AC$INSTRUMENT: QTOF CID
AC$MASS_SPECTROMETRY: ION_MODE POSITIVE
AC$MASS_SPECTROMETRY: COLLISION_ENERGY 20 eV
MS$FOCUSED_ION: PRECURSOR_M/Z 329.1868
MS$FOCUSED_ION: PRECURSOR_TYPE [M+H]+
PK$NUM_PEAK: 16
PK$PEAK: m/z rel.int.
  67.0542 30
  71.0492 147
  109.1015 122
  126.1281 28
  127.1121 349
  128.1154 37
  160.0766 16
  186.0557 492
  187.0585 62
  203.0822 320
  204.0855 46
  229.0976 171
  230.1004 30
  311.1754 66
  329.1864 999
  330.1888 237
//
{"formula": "C19H24N2O3", "smiles": "Cc1ccc(-c2ocnc2C(=O)NC(C)CCC2CCCO2)cc1"}
